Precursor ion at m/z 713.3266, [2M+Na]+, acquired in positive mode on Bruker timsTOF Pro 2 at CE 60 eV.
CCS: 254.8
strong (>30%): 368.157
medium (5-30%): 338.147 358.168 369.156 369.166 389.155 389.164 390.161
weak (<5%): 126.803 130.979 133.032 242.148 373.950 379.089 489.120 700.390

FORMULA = C18H23N3O4
PRECURSOR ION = C36H46N6NaO8+
FRAGMENTS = 338.147 C17H21N3NaO3+
GROUPS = amide, phenol, methoxy, benzene ring, pyrazole
SMILES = C1(c2cnn(C)c2C)OCCC1C(=O)NCc1ccc(O)c(OC)c1
